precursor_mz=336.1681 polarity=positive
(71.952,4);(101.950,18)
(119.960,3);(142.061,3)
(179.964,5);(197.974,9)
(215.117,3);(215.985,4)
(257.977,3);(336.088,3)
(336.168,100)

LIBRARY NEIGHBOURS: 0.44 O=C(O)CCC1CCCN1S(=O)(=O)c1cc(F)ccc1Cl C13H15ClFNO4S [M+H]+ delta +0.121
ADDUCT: [M+Na]+
CANDIDATE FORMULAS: C18H23N3O2 (-0.5 ppm), C13H24ClN7 (+2.3 ppm), C11H23N9S (-2.7 ppm), C11H20FN9O (+4.5 ppm); 13 CHNOPSFCl formulas within 5 ppm
FORMULA: C18H23N3O2
GROUPS: urea, benzene ring, pyridine
NAME: 3-[(2-ETHOXYPYRIDIN-3-YL)METHYL]-3-METHYL-1-(2-PHENYLETHYL)UREA
SMILES: CCOc1ncccc1CN(C)C(=O)NCCc1ccccc1
INSTRUMENT: Orbitrap ID-X, MSn scans merged into one pseudo-MS2
COLLISION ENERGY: merged NCE 20/30/40/60
